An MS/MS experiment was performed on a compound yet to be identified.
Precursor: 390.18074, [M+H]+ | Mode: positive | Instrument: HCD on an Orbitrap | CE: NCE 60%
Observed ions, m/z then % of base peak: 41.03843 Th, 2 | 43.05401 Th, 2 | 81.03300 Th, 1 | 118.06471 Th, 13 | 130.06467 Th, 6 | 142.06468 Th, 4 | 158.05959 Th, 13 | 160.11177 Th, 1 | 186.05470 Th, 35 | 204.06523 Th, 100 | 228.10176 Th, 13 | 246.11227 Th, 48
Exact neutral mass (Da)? 389.1739
What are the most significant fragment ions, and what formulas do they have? 158.05959 C10H8NO+, 142.06468 C10H8N+, 130.06467 C9H8N+
Which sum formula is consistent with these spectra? C23H23N3O3
Give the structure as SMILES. CCCn1cc(-c2nc(-c3ccccc3OCC)no2)c(=O)c2cc(C)ccc21
